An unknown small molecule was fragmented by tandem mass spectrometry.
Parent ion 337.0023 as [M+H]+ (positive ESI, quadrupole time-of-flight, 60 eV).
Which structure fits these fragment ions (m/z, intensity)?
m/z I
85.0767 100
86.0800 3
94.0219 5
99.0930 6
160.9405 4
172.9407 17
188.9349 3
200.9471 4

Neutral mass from [M+H]+: 337.0023 - 1.0073 = 335.9950 Da.
The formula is C11H14BrFN2O2S (+2.0 ppm, RDBE 5).
Diagnostic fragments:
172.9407 C6H3BrF+, loss of C5H12N2O2S
99.0930 C5H11N2+, loss of C6H4BrFO2S
94.0219 C6H3F+, loss of C5H12BrN2O2S
85.0767 C4H9N2+, loss of C7H6BrFO2S
Substructures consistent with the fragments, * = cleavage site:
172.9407 *c1c(F)cccc1Br
99.0930 *N1CCNCC1C
94.0219 *c1cccc(F)c1*
85.0767 *C1CNCCN1*
All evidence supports C11H14BrFN2O2S with the connectivity CC1CNCCN1S(=O)(=O)c1c(F)cccc1Br.
